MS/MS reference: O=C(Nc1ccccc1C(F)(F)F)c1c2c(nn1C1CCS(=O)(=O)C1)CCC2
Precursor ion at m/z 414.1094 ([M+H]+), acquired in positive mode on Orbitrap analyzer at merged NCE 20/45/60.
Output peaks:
[119.016,338]
[135.055,440]
[153.066,996]
[161.071,72]
[253.064,360]
[256.088,68]
[296.101,47]
[414.109,999]
